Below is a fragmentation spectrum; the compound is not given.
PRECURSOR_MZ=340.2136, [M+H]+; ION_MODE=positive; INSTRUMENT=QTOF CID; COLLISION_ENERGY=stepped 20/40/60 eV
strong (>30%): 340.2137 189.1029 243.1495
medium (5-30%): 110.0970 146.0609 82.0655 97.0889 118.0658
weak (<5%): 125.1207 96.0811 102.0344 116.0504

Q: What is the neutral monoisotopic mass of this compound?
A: 339.2059
Q: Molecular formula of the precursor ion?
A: C19H26N5O+
Q: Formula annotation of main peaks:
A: 243.1495 C15H19N2O+, 189.1029 C11H13N2O+, 146.0609 C9H8NO+, 110.0970 C7H12N+, 82.0655 C5H8N+
Q: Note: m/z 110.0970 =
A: C7H12N+
Q: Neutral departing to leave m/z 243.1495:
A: C4H7N3
Q: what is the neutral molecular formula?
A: C19H25N5O
Q: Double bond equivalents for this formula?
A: 10
Q: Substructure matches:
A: tertiary amine; nitrile; benzene ring; piperidine
Q: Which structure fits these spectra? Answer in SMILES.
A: Cc1nc(C)n(CC2CCCN(CCOc3ccc(C#N)cc3)C2)n1
